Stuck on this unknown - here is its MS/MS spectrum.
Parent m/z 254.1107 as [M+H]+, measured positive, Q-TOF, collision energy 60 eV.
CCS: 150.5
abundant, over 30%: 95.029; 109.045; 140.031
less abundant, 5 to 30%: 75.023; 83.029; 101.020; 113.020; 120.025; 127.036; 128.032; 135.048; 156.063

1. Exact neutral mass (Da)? 253.1027
2. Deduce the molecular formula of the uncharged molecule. C12H13F2N3O
3. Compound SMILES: CN(CC(=O)NCCC#N)c1c(F)cccc1F
